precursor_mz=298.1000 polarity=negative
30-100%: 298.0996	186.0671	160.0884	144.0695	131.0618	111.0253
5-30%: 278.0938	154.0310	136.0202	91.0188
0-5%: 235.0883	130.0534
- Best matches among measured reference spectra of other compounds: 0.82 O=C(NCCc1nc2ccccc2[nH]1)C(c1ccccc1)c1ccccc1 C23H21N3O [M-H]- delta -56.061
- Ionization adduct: [M-H]-
- Determine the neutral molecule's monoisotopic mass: 299.1070
- Possible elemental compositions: C16H14FN3O2 (+0.9 ppm), C14H19FNO3P (-4.6 ppm), C10H16F3N3O4 (-6.7 ppm), C14H13F4N3 (+9.1 ppm); 33 CHNOPSFCl formulas within 10 ppm
- Provide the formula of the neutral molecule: C16H14FN3O2
- PRECURSOR_FORMULA: C16H13FN3O2-
- Write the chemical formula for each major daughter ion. 186.0671 C10H8N3O-; 160.0884 C9H10N3-; 144.0695 C9H8N2-; 131.0618 C8H7N2-; 111.0253 C6H4FO-
- double_bond_equivalents: 11
- Translate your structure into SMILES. Cc1cccc2[nH]c(CNC(=O)c3ccc(O)cc3F)nc12
- Which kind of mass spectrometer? Bruker timsTOF Pro 2
- CE: stepped 20/40/60 eV
- CCS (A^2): 175.2
